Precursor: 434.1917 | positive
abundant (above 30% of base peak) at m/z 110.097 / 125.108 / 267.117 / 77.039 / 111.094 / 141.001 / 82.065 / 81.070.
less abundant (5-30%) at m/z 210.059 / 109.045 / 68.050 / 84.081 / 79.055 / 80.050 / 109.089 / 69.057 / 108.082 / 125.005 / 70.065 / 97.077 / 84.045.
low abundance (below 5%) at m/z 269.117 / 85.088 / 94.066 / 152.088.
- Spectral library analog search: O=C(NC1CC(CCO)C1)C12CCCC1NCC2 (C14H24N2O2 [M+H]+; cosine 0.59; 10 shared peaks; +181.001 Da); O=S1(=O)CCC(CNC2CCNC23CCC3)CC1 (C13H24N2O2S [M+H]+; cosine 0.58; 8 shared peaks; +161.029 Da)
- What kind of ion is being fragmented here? [M+H]+
- Predicted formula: C22H28FN3O3S
- Identify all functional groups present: amide; tertiary amine; sulfonamide; benzene ring; piperidine; aryl fluoride
- Write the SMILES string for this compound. CC(C(=O)N(C)Cc1cccc(F)c1)N1CCC(NS(=O)(=O)c2ccccc2)CC1
- Instrument: Bruker timsTOF Pro 2
- Collision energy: 60 eV
- CCS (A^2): 207.2
